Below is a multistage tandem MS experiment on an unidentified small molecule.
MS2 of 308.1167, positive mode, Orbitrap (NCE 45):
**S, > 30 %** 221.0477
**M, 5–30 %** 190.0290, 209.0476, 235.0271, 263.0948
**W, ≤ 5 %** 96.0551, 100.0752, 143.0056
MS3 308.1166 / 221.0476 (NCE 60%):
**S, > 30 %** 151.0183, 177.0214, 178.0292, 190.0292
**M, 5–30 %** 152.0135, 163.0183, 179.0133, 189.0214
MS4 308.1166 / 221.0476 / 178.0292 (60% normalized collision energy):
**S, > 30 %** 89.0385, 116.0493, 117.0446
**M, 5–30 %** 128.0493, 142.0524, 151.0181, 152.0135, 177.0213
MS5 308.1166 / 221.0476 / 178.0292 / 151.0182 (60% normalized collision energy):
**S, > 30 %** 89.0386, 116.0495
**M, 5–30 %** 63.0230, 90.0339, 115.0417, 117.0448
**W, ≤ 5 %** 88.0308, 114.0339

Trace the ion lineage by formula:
C15H19ClN3O2+, minus C4H9NO gives C11H10ClN2O+, minus C2H3O gives C9H7ClN2+, minus CHN gives C8H6ClN+
1. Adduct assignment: [M+H]+
2. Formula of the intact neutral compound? C15H18ClN3O2
3. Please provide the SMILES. COc1ccc2ncc(Cl)c(NCC(C)(C)C(N)=O)c2c1
